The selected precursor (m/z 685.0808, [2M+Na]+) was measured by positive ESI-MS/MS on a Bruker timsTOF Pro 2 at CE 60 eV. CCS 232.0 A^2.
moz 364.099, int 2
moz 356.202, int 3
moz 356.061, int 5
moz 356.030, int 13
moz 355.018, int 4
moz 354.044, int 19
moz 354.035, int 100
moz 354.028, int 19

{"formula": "C15H13N3O2S2", "precursor_ion": "C30H26N6NaO4S4+"}
